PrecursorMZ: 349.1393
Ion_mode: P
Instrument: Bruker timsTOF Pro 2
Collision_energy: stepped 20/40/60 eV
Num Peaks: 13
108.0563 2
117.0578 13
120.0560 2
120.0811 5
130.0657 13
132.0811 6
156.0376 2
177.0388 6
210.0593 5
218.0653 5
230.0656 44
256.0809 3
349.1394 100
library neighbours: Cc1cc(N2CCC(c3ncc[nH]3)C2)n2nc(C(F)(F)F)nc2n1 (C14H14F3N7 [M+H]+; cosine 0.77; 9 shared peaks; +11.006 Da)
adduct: [M+H]+
neutral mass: 348.1310
formula: C16H15F3N6
fragments: 256.0809 C10H9F3N5+; 230.0656 C8H7F3N5+; 218.0653 C7H7F3N5+; 210.0593 C8H6F2N5+; 132.0811 C9H10N+; 130.0657 C9H8N+; 120.0811 C8H10N+
smiles: c1cc(C2CCN(c3cc(C)nc4nc(C(F)(F)F)nn34)C2)ccn1
name: 4-{1-[5-methyl-2-(trifluoromethyl)-[1,2,4]triazolo[1,5-a]pyrimidin-7-yl]pyrrolidin-3-yl}pyridine
